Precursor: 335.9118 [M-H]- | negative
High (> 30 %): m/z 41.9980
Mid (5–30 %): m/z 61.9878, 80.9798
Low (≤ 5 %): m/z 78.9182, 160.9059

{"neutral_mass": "336.9190", "formula": "C8H8BrN3O3S2", "precursor_ion": "C8H7BrN3O3S2-", "fragments": "160.9059 C4H2BrS-, 80.9798 C4HS-, 78.9182 Br-", "smiles": "c1(Br)ccc(S(=O)(=O)NCc2nc(C)no2)s1", "instrument": "Orbitrap ID-X", "collision_energy": "NCE 60%"}
